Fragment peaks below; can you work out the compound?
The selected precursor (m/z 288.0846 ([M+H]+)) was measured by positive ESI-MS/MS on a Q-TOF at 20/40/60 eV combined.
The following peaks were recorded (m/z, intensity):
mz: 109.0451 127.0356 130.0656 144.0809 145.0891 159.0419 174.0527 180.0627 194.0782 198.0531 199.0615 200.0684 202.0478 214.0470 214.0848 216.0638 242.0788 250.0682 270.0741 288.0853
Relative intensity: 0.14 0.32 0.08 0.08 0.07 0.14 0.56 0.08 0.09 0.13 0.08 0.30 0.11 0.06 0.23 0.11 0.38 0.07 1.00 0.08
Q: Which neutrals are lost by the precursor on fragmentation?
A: H2O (water) to 270.0741, CH2O2 (formic acid (or H2O + CO)) to 242.0788
Q: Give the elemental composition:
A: C13H12F3NO3
Q: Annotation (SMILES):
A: Cc1ccc(NC(=O)C2CC2C(=O)O)cc1C(F)(F)F
